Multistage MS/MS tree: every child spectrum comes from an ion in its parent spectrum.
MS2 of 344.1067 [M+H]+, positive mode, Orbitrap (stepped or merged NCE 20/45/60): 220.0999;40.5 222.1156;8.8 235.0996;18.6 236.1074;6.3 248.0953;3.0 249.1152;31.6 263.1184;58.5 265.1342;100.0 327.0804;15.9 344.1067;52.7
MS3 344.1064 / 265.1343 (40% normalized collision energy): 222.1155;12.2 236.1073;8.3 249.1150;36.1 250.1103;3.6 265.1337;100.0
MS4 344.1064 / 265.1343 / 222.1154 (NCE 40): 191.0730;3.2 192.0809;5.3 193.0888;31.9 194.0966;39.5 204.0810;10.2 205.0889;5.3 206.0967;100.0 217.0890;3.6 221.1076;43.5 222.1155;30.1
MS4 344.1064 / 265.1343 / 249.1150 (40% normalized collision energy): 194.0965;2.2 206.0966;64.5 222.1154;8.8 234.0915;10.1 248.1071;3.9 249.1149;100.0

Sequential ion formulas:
C17H18N3O3S+, minus HNO2S gives C17H17N2O+, minus C2H3O gives C15H14N2+
C17H18N3O3S+, minus HNO2S gives C17H17N2O+, minus H2N gives C17H15NO+
1. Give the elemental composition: C17H17N3O3S
2. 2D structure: S(N)(=O)(=O)NCc1ccc(-c2ccnc3cc(OC)ccc23)cc1
3. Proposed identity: Enpp-1-IN-1
